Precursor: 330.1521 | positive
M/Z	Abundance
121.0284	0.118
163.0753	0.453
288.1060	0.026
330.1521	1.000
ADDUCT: [M+H]+
FORMULA: C19H23NO2S
FRAGMENTS: 163.0753 C10H11O2+; 121.0284 C7H5O2+
SMILES: c1(C2CCN(C(=O)c3ccc(OC(C)C)cc3)CC2)ccsc1
INSTRUMENT: Orbitrap ID-X
COLLISION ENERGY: 20% (normalized)
